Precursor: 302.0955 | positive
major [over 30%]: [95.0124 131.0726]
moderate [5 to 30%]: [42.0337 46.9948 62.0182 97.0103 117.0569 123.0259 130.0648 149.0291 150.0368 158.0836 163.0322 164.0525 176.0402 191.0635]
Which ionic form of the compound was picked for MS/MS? [M+H]+. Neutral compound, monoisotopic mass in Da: 301.0885. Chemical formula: C15H15N3O2S. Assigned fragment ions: 191.0635 C10H11N2S+, 176.0402 C9H8N2S+, 163.0322 C8H7N2S+, 95.0124 C5H3O2+, 42.0337 C2H4N+. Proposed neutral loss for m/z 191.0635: C5H5NO2. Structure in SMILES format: Cn1cc(-c2ccc(CCNC(=O)c3ccoc3)s2)cn1. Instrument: Orbitrap ID-X. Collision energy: NCE 60%.
